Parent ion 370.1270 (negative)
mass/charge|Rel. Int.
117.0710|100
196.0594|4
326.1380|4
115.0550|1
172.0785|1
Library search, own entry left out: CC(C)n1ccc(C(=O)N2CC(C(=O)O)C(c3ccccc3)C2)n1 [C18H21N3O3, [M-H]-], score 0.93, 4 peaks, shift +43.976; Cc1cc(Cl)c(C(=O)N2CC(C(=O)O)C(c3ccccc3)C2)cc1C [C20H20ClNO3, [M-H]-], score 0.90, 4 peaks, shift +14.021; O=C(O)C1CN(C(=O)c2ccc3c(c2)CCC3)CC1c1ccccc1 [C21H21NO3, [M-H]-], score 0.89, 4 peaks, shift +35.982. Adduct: [M-H]-. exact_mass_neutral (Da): 371.1344. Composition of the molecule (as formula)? C18H20F3NO4. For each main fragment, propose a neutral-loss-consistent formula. 326.1380 C17H19F3NO2-, 196.0594 C7H9F3NO2-, 117.0710 C9H9-. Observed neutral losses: CO2 (carbon dioxide) to 326.1380. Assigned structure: O=C(O)C1CN(C(=O)C2(C(F)(F)F)CCOCC2)CC1c1ccccc1. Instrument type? Bruker timsTOF Pro 2. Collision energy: 40 eV. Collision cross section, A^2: 181.0.
